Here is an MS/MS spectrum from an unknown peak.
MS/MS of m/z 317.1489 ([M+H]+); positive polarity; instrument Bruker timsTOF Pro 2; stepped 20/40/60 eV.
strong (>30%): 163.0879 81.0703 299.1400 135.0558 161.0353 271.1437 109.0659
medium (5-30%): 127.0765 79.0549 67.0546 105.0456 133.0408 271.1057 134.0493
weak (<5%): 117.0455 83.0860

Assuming [M+H]+, subtracting the adduct gives 317.1489 - 1.0073 = 316.1416 Da for the neutral.
Formula: C17H20N2O4, -2.2 ppm, RDBE 9 (one of 44 candidates at 10 ppm).
Formulas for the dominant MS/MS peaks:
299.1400 C17H19N2O3+, loss of water (H2O)
163.0879 C9H11N2O+, loss of C8H10O3
161.0353 C8H5N2O2+, loss of C9H16O2
135.0558 C7H7N2O+, loss of C10H14O3
81.0703 C6H9+, loss of C11H12N2O4
Substructures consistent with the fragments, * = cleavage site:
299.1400 *C(=O)C1(CC(=O)Nc2cc(C#N)ccc2OCC)CCCC1
163.0879 *Nc1cc(C#N)ccc1OCC
161.0353 *Oc1ccc(C#N)cc1NC(*)=O
135.0558 *Nc1cc(C#N)ccc1O*
The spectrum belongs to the C17H20N2O4 compound CCOc1ccc(C#N)cc1NC(=O)CC1(C(=O)O)CCCC1.
